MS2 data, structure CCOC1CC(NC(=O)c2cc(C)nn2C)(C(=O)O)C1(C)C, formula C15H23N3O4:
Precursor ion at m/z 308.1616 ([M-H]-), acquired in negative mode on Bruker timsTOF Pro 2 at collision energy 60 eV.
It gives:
(81.0454 35)
(95.0494 17)
(95.0613 100)
(107.0373 98)
(107.0502 14)
(121.0517 22)
(122.0602 7)
(124.0780 4)
